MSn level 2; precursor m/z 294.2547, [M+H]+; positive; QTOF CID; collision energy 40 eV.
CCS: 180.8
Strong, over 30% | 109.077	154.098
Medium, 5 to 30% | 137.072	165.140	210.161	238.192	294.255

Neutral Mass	293.2467
Fragments	238.192 C13H24N3O+, 210.161 C11H20N3O+, 165.140 C10H17N2+, 154.098 C7H12N3O+, 137.072 C7H9N2O+, 109.077 C6H9N2+
Formula	C17H31N3O
Rdbe	4
Name	2-[3,5-dimethyl-1-(2-methylpropyl)-1H-pyrazol-4-yl]-N-(3-methylpentan-3-yl)acetamide
Smiles	CCC(C)(CC)NC(=O)Cc1c(C)nn(CC(C)C)c1C
